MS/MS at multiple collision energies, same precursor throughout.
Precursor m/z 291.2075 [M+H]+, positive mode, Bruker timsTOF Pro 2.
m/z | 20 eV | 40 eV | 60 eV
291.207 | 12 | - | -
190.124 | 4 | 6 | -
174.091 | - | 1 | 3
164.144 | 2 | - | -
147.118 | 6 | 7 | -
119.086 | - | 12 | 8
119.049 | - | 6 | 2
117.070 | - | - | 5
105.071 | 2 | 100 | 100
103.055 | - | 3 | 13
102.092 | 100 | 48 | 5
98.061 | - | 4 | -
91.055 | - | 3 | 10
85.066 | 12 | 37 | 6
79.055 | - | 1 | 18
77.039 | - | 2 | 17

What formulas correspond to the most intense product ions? 119.086 C9H11+, 102.092 C5H12NO+, 85.066 C5H9O+, 79.055 C6H7+, 77.039 C6H5+. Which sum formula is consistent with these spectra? C17H26N2O2. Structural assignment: Cc1ccc(C(C)(C)CNC(=O)NC2CCOCC2)cc1. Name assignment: 3-[2-methyl-2-(4-methylphenyl)propyl]-1-(oxan-4-yl)urea.
